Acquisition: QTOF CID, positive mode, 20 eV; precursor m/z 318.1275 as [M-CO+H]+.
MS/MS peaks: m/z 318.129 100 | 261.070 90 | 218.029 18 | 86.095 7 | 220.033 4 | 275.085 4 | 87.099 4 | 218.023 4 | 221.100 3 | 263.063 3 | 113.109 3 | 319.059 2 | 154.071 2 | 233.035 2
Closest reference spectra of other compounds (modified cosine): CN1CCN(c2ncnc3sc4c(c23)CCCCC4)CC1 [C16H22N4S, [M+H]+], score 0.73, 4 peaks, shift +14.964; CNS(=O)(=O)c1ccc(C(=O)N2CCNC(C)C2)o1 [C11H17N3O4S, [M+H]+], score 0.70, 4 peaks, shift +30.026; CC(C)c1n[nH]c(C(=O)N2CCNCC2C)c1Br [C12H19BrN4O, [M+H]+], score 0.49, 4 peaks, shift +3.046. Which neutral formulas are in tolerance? C25H15NO (-0.7 ppm), C17H19N3O3S (+1.2 ppm), C15H21F2N3S2 (+1.9 ppm), C11H21F2N3O5S (-5.4 ppm), C10H20FN3O9 (-9.3 ppm); 73 CHNOPSFCl formulas within 10 ppm. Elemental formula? C17H19N3O3S. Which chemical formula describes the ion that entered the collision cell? C16H20N3O2S+. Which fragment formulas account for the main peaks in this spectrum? 275.085 C14H15N2O2S+; 261.070 C13H13N2O2S+; 218.029 C11H8NO2S+; 86.095 C5H12N+. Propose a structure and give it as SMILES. CC1(C)C(=O)NCCN1Cc1csc(-c2cccc(C(=O)O)c2)n1.
